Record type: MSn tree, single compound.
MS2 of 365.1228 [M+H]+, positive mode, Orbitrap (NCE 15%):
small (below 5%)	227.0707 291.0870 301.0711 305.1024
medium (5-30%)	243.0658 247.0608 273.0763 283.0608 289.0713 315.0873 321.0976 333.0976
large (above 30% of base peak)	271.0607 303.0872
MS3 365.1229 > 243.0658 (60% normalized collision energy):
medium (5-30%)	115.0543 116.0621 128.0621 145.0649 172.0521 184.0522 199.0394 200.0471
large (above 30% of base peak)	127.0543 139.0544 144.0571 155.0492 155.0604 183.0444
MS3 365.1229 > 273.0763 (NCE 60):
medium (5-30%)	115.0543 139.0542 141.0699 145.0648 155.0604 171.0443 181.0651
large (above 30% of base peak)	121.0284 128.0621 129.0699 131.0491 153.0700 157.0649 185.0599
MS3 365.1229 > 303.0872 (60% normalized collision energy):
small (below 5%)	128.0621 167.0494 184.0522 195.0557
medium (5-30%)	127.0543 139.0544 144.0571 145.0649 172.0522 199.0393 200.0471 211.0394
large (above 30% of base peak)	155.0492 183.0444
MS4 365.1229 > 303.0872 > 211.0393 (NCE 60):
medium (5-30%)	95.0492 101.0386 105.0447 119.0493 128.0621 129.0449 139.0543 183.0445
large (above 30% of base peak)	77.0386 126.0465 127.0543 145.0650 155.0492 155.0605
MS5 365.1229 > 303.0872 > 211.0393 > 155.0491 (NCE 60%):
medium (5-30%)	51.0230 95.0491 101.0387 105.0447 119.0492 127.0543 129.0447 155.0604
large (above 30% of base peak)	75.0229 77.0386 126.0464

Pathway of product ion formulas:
C18H21O8+ -(C4H10O4)-> C14H11O4+
C18H21O8+ -(C3H8O3)-> C15H13O5+
C18H21O8+ -(C2H6O2)-> C16H15O6+ -(C3H8O3)-> C13H7O3+ -(C2O2)-> C11H7O+
formula: C18H20O8
class: Benzenoids > Indanes > Indanones
smiles: COC(=O)CC1CC2(C(=O)c3c(O)cccc3C2(O)C(=O)OC)C(C)O1
